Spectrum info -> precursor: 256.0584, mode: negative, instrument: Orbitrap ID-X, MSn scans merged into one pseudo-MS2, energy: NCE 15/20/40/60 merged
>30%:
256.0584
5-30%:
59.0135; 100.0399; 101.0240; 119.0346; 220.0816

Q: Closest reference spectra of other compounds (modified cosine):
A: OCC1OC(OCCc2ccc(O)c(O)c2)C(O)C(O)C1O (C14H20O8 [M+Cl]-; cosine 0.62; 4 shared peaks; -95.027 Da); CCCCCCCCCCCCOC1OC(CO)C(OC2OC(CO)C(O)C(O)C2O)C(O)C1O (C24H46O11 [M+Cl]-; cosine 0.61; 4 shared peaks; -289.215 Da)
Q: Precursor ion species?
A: [M+Cl]-
Q: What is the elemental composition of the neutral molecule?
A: C8H15NO6
Q: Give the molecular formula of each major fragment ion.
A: 220.0816 C8H14NO6-, 119.0346 C4H7O4-, 101.0240 C4H5O3-, 100.0399 C4H6NO2-, 59.0135 C2H3O2-
Q: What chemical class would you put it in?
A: Organic oxygen compounds > Organooxygen compounds > Carbohydrates and carbohydrate conjugates
Q: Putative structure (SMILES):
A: CC(=O)NC1C(O)OC(CO)C(O)C1O
